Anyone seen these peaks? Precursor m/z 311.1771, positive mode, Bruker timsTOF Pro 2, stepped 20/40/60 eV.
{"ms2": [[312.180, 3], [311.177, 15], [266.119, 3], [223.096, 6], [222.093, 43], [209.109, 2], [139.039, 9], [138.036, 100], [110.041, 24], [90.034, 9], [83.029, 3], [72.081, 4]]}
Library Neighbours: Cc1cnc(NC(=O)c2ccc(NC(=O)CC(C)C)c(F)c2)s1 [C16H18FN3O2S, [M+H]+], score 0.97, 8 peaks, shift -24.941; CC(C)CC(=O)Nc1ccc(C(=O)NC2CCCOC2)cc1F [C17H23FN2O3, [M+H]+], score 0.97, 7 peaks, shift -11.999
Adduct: [M+H]+
Candidate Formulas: C9H23FN8OS (-0.4 ppm), C16H23FN2O3 (+1.8 ppm), C14H25F3N2S (+2.5 ppm), C16H23F5 (-7.0 ppm); 26 CHNOPSFCl formulas within 10 ppm
Formula: C16H23FN2O3
Smiles: CCN(CCO)C(=O)c1ccc(NC(=O)CC(C)C)c(F)c1
